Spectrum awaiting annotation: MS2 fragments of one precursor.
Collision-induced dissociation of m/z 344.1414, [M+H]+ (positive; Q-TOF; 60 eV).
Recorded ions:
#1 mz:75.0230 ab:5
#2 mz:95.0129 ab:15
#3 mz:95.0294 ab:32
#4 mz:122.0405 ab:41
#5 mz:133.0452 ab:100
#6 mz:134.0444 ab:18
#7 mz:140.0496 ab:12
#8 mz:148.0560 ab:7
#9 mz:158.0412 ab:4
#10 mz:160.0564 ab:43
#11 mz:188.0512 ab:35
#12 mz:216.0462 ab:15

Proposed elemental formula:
C18H18FN3O3
SMILES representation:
O=C1CCCC(CNC(=O)c2ccc(Oc3ccc(F)cc3)nc2)N1
